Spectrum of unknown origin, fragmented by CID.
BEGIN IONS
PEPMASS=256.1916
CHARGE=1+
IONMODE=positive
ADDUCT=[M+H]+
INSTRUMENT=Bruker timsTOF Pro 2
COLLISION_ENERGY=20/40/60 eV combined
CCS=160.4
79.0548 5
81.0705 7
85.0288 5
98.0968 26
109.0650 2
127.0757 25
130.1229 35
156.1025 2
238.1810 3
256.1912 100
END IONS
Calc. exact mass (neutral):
255.1834
Report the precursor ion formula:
C14H26NO3+
Key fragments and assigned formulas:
238.1810 C14H24NO2+; 130.1229 C7H16NO+; 127.0757 C7H11O2+; 98.0968 C6H12N+; 85.0288 C4H5O2+; 81.0705 C6H9+; 79.0548 C6H7+
Write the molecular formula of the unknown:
C14H25NO3
Identify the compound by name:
1-[4-(methoxymethyl)piperidin-1-yl]-3-(oxolan-2-yl)propan-1-one
Enter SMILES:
COCC1CCN(C(=O)CCC2CCCO2)CC1
